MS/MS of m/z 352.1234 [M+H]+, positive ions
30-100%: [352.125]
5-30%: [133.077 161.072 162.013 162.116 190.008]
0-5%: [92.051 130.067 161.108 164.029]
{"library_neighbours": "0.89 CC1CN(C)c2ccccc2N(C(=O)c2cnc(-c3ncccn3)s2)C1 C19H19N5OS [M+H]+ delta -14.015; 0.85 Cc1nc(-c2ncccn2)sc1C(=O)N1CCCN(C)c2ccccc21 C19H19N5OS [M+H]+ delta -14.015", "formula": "C18H17N5OS", "smiles": "CN1CCCN(C(=O)c2cnc(-c3ncccn3)s2)c2ccccc21", "instrument": "Bruker timsTOF Pro 2", "collision_energy": "20/40/60 eV combined", "ccs": "179.4"}
